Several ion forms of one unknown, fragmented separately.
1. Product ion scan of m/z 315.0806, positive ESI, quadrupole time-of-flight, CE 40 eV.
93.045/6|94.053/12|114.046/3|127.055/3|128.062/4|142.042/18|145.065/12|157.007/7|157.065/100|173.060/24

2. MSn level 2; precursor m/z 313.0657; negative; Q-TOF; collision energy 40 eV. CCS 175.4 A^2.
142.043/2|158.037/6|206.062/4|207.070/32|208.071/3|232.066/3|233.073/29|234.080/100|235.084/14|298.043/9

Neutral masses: 314.0733 from 315.0806 as [M+H]+, 314.0730 from 313.0657 as [M-H]-.
Formula: C16H14N2O3S
Fragments: from the [M+H]+ precursor, 157.065 C11H9O+; 157.007 C5H5N2O2S+; 145.065 C10H9O+; 142.042 C10H6O+; 94.053 C5H6N2+
Smiles: COc1ccc2cc(S(=O)(=O)Nc3ccncc3)ccc2c1
